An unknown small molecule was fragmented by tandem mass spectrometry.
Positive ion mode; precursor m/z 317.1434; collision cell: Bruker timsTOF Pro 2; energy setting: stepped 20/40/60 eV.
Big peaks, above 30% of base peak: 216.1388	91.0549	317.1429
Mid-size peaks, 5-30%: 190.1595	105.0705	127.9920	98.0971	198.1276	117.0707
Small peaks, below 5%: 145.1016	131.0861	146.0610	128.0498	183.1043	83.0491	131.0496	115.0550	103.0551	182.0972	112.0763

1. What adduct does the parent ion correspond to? [M+H]+
2. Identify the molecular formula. C16H20N4OS
3. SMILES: C1CC(C)(C)C(c2ccccc2)CN1C(=O)Nc1nncs1
4. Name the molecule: 4,4-dimethyl-3-phenyl-N-(1,3,4-thiadiazol-2-yl)piperidine-1-carboxamide
